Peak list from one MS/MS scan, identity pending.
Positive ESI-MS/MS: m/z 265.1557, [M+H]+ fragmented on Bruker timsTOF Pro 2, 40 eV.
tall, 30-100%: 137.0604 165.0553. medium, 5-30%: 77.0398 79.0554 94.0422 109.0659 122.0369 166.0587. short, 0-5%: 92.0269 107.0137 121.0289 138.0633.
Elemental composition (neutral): C14H20N2O3. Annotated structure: COc1ccc(C(=O)N2CCC(CN)C2)cc1OC. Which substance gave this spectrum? 1-[1-(3,4-dimethoxybenzoyl)pyrrolidin-3-yl]methanamine.
